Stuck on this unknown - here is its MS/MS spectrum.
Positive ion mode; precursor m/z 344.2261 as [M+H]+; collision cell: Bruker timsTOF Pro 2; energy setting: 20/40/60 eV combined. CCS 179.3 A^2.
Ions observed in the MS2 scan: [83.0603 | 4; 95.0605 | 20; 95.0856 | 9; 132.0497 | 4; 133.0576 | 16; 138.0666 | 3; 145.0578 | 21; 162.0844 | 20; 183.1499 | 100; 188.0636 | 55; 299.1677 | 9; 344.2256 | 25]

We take [M+H]+, so the intact neutral weighs 344.2261 - 1.0073 = 343.2188 Da.
We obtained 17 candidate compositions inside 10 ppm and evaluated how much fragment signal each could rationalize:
C16H27F2N5O +1.3 ppm, 100%
C15H29N5O4 -9.1 ppm, 52%
C14H29N7OS +9.9 ppm, 52%
The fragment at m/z 162.0844 argues against C15H29N5O4, since only C16H27F2N5O gives a fit, namely C6H10F2N3+.
On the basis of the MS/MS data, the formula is C16H27F2N5O (+1.3 ppm; 5 rings and double bonds).
Diagnostic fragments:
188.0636 C7H8F2N3O+, loss of C9H20N2
183.1499 C10H19N2O+, loss of C6H9F2N3
162.0844 C6H10F2N3+, loss of C10H18N2O
145.0578 C6H7F2N2+, loss of C10H21N3O
133.0576 C5H7F2N2+, loss of C11H21N3O
95.0856 C7H11+, loss of C9H17F2N5O
95.0605 C5H7N2+, loss of C11H21F2N3O
Each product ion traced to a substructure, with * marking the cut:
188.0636 *C(=O)NCCc1nccn1C(F)F
183.1499 *C(=O)NCC1(N(C)C)CCCCC1
162.0844 *NCCc1nccn1C(F)F
145.0578 *CCc1nccn1C(F)F
Everything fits 3-{2-[1-(difluoromethyl)-1H-imidazol-2-yl]ethyl}-1-{[1-(dimethylamino)cyclohexyl]methyl}urea, C16H27F2N5O, SMILES CN(C)C1(CNC(=O)NCCc2nccn2C(F)F)CCCCC1.
